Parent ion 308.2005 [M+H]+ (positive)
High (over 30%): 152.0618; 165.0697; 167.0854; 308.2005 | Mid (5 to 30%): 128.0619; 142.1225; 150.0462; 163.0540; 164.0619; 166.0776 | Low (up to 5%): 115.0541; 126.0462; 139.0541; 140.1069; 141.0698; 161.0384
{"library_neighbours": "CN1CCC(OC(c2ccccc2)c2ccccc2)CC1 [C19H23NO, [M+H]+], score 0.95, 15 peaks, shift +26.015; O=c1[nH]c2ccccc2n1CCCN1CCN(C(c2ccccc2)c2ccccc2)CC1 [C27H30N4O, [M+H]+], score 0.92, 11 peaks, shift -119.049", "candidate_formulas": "C13H29N3O3S (+0.8 ppm), C21H25NO (-1.3 ppm), C14H22FN7 (+3.7 ppm); 7 CHNOPSFCl formulas within 5 ppm", "formula": "C21H25NO", "fragments": "167.0854 C13H11+; 166.0776 C13H10+; 165.0697 C13H9+; 164.0619 C13H8+; 163.0540 C13H7+", "class": "Benzenoids > Benzene and substituted derivatives > Diphenylmethanes", "smiles": "CN1C2CCC1CC(OC(c1ccccc1)c1ccccc1)C2", "name": "benztropine", "instrument": "Orbitrap ID-X, MSn scans merged into one pseudo-MS2", "collision_energy": "NCE 20/40/45/60 merged"}
